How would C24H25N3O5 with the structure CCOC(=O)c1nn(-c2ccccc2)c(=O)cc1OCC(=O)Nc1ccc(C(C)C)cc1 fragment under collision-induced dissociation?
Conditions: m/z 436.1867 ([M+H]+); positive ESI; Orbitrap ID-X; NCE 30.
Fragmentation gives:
81.0332 30
105.0445 25
134.0596 142 C8H8NO+
146.0958 24 C10H12N+
148.1117 40 C10H14N+
176.1069 37 C11H14NO+
233.0555 177 C11H9N2O4+
261.0868 999 C13H13N2O4+
346.1546 23 C21H20N3O2+
362.1498 326 C21H20N3O3+
390.1451 84 C22H20N3O4+
436.1866 37 C24H26N3O5+
